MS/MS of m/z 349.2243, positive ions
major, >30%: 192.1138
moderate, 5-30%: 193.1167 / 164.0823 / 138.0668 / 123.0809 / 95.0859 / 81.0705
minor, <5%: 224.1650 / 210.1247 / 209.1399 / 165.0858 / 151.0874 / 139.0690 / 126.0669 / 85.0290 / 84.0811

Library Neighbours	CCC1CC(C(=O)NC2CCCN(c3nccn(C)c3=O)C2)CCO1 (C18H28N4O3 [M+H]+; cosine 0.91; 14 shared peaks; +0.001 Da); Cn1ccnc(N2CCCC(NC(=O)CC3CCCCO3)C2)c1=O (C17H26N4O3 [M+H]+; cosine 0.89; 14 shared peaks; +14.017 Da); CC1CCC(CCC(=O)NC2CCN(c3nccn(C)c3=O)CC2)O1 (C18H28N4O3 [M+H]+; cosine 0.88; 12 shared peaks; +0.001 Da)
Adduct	[M+H]+
Neutral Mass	348.2161
Formula	C18H28N4O3
Fragments	224.1650 C13H22NO2+, 192.1138 C10H14N3O+, 164.0823 C8H10N3O+, 151.0874 C8H11N2O+, 138.0668 C6H8N3O+, 123.0809 C8H11O+, 95.0859 C7H11+, 81.0705 C6H9+
Smiles	CC1CCC(CCC(=O)NC2CCCN(c3nccn(C)c3=O)C2)O1
Name	N-[1-(4-methyl-3-oxo-3,4-dihydropyrazin-2-yl)piperidin-3-yl]-3-(5-methyloxolan-2-yl)propanamide
Instrument	Bruker timsTOF Pro 2
Collision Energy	40 eV
Ccs	184.0
